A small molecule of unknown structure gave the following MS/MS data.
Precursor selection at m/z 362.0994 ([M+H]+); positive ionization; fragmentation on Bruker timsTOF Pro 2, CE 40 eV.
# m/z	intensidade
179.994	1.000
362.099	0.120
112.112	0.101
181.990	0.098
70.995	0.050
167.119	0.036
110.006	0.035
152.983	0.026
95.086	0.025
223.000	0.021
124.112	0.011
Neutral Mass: 361.0919
Precursor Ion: C17H20N3O2S2+
Fragments: 179.994 C8H6NS2+; 167.119 C9H15N2O+; 112.112 C7H14N+
Formula: C17H19N3O2S2
Rdbe: 10
Groups: imide; urea; thiophene; thiazole
Smiles: O=C1NC2(CCCCCC2)C(=O)N1Cc1csc(-c2cccs2)n1
